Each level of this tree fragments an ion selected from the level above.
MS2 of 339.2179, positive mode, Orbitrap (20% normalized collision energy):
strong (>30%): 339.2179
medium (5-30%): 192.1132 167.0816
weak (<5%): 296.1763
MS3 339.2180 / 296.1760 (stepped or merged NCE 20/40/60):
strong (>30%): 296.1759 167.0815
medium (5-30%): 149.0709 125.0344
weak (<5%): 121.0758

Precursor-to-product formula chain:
C20H27N4O+, minus C2H5N gives C18H22N3O+
{"adduct": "[M+H]+", "formula": "C20H26N4O", "name": "1-(2,3-DIMETHYLPHENYL)-4-{5H,6H,7H,8H-IMIDAZO[1,2-A]PYRIDINE-2-CARBONYL}PIPERAZINE", "smiles": "Cc1cccc(N2CCN(C(=O)c3cn4c(n3)CCCC4)CC2)c1C"}
